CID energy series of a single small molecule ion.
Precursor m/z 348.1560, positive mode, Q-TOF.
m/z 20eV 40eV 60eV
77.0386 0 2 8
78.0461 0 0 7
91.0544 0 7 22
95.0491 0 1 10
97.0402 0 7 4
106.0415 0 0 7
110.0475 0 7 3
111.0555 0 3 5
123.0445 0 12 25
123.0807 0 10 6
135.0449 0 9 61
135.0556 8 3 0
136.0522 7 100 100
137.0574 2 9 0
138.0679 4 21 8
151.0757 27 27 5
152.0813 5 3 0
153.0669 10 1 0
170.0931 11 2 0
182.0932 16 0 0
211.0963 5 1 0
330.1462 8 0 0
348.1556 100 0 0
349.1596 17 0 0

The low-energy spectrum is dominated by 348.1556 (C17H22N3O5+), the high-energy spectrum by 136.0522 (C6H6N3O+).
Ion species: [M+H]+. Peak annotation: 182.0932 C8H12N3O2+; 170.0931 C7H12N3O2+; 153.0669 C7H9N2O2+; 151.0757 C9H11O2+; 138.0679 C6H8N3O+; 136.0522 C6H6N3O+; 135.0449 C8H7O2+; 123.0445 C7H7O2+. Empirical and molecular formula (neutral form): C17H21N3O5. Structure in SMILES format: COc1cc(C)ccc1OCC(=O)NC1COCC1Oc1cn[nH]c1.
